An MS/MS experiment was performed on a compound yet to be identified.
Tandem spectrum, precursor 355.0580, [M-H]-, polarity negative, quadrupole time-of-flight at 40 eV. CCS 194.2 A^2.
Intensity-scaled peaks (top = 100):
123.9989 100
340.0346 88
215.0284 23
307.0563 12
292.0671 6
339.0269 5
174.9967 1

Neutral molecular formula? C18H16N2O2S2. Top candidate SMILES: CS(=O)c1ccc(C(=O)Nc2ccc3nc(C4CC4)sc3c2)cc1.
